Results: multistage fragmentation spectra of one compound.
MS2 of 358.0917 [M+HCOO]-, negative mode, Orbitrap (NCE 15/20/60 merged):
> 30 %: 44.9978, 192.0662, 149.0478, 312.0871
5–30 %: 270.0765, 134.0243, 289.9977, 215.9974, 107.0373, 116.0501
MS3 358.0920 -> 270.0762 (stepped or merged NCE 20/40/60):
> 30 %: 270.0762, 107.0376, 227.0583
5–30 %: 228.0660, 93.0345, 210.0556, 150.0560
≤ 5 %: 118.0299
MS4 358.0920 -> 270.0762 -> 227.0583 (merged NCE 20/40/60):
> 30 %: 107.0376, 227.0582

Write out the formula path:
C18H16NO7- -(C3H4O3)-> C15H12NO4- -(C2H3O)-> C13H9NO3-
1. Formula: C17H15NO5
2. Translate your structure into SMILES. CC(=O)Nc1ccc(OC2(C)OC(=O)c3ccccc3O2)cc1
3. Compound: Parcetasal
